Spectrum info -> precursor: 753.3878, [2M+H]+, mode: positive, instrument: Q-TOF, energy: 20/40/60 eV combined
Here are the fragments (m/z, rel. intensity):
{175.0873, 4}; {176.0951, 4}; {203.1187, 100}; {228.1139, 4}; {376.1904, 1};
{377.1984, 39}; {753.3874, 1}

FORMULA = C22H24N4O2
FRAGMENTS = 377.1984 C22H25N4O2+, 203.1187 C12H15N2O+, 175.0873 C10H11N2O+
SMILES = N1(C(C)=O)CCc2cc(NC(C)c3nnc(-c4ccc(C)c(C)c4)o3)ccc21
